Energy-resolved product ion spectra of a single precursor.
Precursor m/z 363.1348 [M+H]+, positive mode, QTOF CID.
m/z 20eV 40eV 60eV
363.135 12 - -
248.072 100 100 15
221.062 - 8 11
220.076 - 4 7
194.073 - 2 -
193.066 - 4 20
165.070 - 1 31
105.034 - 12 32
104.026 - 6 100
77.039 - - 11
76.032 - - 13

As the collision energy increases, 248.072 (C16H10NO2+) gives way to 104.026 (C7H4O+) as the dominant ion.
Propose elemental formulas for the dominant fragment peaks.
248.072 C16H10NO2+; 105.034 C7H5O+; 104.026 C7H4O+; 77.039 C6H5+; 76.032 C6H4+
What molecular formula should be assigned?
C21H18N2O4
Canonical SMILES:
O=C(O)C1CCN(C(=O)c2ccccc2-c2ncc(-c3ccccc3)o2)C1
